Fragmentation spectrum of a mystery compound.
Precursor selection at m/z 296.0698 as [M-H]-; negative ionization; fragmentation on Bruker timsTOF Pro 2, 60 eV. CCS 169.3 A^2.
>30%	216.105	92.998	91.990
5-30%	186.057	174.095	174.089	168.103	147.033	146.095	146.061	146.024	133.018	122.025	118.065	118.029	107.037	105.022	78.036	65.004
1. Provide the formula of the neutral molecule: C14H16ClNO4
2. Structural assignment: O=C(O)C1CC2CCCCC2N1C(=O)c1ccc(Cl)o1
